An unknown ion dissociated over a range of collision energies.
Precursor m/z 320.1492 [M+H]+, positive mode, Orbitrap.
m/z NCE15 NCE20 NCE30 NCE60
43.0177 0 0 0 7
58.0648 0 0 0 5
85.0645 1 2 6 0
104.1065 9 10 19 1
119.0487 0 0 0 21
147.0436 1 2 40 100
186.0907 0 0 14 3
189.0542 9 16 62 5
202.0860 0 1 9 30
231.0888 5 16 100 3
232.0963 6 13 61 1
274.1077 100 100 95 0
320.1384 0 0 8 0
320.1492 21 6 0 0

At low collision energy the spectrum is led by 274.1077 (C15H16NO4+); at high energy, 147.0436 (C9H7O2+) takes over.
Elemental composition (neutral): C17H21NO5
Connectivity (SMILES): CCOCCCN1C(=O)C(O)=C(C(C)=O)C1c1ccc(O)cc1
